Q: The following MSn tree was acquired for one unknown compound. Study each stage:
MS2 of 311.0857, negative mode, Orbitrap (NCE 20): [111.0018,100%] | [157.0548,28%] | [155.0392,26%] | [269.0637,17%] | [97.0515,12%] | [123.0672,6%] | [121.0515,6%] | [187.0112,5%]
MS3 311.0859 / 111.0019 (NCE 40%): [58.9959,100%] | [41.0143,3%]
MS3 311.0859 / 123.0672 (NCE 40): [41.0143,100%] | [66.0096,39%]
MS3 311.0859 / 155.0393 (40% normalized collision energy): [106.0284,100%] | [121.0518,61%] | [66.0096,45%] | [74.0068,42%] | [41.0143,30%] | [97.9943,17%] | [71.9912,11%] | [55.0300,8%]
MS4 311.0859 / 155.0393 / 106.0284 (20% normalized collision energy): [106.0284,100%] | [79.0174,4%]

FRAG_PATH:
C10H15N8S2-, minus C6H12N6S gives C4H3N2S-
C10H15N8S2-, minus C5H8N4S2 gives C5H7N4-
C10H15N8S2-, minus C5H8N4S gives C5H7N4S-
1. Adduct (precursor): [M-H]-
2. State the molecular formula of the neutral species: C10H16N8S2
3. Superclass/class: Azoles / Thiazoles
4. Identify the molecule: Tiotidine
5. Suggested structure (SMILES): CN=C(NC#N)NCCSCc1csc(N=C(N)N)n1
